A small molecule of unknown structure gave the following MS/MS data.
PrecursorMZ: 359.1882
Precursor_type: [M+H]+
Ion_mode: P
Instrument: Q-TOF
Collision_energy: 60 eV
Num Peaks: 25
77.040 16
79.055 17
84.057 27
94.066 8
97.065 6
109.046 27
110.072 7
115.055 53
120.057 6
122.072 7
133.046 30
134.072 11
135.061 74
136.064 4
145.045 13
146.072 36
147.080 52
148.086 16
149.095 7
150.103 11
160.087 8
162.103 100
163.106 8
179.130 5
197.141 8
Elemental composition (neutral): C19H23FN4O2. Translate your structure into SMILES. c1(F)ccc(C=CCC(=O)NCC2CC(c3nncn3C)CC2O)cc1.
